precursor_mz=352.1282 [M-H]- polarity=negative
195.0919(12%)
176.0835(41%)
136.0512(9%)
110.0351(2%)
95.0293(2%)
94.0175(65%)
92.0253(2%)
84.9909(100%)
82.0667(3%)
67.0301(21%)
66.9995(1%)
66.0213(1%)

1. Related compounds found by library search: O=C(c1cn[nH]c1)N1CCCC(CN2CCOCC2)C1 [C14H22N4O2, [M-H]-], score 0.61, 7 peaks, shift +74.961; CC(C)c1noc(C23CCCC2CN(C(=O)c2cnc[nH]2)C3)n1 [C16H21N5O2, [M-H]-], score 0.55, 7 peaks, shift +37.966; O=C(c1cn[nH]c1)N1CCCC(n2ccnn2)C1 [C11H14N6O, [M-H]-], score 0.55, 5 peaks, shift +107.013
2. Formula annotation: C17H18F3N3O2
3. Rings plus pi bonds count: 9
4. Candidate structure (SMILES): CC1(Cc2ccc(OC(F)(F)F)cc2)CCCN1C(=O)c1cn[nH]c1
5. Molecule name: 4-(2-methyl-2-{[4-(trifluoromethoxy)phenyl]methyl}pyrrolidine-1-carbonyl)-1H-pyrazole
6. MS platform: Bruker timsTOF Pro 2
7. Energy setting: 60 eV
8. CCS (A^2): 183.8
